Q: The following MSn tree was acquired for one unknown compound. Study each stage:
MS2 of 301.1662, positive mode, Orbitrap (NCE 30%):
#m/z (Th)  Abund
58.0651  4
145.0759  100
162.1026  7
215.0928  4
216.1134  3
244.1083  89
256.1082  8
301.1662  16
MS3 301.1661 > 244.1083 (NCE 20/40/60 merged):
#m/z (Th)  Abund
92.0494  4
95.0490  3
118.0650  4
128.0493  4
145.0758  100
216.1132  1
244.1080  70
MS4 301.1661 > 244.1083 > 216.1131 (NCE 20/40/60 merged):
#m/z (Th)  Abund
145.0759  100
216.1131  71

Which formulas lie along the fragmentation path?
C16H21N4O2+ -(C3H7N)-> C13H14N3O2+ -(CO)-> C12H14N3O+
{"adduct": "[M+H]+", "formula": "C16H20N4O2", "smiles": "c12ccccc1n(C)c(CNC(=O)C1CC(=O)N(CC)C1)n2"}
